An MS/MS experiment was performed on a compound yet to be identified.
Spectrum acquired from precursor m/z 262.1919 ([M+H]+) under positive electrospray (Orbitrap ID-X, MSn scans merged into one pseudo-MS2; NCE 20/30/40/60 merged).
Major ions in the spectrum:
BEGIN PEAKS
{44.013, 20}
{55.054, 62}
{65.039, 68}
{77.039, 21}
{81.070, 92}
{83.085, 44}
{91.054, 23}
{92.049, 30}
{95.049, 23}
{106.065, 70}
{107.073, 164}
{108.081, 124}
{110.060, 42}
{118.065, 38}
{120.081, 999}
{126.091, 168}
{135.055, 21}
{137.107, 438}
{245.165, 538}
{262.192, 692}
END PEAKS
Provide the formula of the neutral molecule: C15H23N3O
Annotated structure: C1CC(C(=O)NCCc2cnccc2C)CCC1N
